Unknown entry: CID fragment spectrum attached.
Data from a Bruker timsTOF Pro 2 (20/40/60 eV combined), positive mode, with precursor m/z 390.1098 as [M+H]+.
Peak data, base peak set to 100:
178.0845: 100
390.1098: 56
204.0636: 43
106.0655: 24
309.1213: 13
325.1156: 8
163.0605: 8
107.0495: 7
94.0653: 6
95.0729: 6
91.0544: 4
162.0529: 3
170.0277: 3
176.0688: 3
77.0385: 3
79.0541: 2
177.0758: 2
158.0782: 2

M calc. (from [M+H]+): 390.1098 - 1.0073 = 389.1025 Da
Accurate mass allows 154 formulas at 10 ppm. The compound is C16H18F3N3O3S (+1.1 ppm, 8 rings plus double bonds).
Which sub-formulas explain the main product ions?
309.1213 C16H16F3N2O+, loss of H3NO2S
204.0636 C9H9F3NO+, loss of C7H10N2O2S
178.0845 C8H11F3N+, loss of C8H8N2O3S
162.0529 C7H7F3N+, loss of C9H12N2O3S
107.0495 C7H7O+, loss of C9H12F3N3O2S
106.0655 C7H8N+, loss of C9H11F3N2O3S
95.0729 C6H9N+, loss of C10H10F3N2O3S
94.0653 C6H8N+, loss of C10H11F3N2O3S
91.0544 C7H7+, loss of C9H12F3N3O3S; benzyl/tropylium
Which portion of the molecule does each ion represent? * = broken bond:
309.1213 *c1ccc(CNC(=O)c2cc(C)n(CC(F)(F)F)c2C)cc1
204.0636 *C(=O)c1cc(C)n(CC(F)(F)F)c1C
178.0845 *c1cc(C)n(CC(F)(F)F)c1C
95.0729 *c1cc(C)n(*)c1C
It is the C16H18F3N3O3S compound drawn as c1(CNC(=O)c2cc(C)n(CC(F)(F)F)c2C)ccc(S(N)(=O)=O)cc1.
